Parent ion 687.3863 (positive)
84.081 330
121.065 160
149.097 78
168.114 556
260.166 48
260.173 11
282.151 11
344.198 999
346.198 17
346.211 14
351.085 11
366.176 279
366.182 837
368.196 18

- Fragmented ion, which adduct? [2M+H]+
- Chemical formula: C19H25N3O3
- Compute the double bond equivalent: 9
- Candidate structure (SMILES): COc1ccc(CC(C)C(=O)N2CCCCC2c2noc(C)n2)cc1
- Which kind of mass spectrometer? Bruker timsTOF Pro 2
- Which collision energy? stepped 20/40/60 eV
- CCS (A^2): 256.6
